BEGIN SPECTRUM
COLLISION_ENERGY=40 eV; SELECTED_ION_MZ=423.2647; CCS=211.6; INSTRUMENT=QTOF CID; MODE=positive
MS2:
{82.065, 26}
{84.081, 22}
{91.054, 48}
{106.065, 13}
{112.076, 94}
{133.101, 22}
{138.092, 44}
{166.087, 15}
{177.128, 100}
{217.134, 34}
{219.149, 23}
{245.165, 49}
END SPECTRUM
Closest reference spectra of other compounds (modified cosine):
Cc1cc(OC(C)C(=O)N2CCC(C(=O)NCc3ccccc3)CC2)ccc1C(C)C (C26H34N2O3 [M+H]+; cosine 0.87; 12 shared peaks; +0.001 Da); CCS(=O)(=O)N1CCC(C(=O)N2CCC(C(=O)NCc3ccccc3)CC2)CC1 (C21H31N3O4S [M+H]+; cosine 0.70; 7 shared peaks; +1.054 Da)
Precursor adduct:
[M+H]+
Top-ranked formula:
C26H34N2O3
For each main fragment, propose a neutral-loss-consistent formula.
245.165 C15H21N2O+; 177.128 C12H17O+; 112.076 C6H10NO+
Assign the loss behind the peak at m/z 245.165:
C11H14O2
Are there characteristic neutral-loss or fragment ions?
91.054 = benzyl/tropylium; 84.081 = tetrahydropyridinium (piperidine type)
Identify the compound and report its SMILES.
C1CC(C(=O)NCc2ccccc2)CCN1C(=O)C(C)Oc1cccc(C(C)(C)C)c1
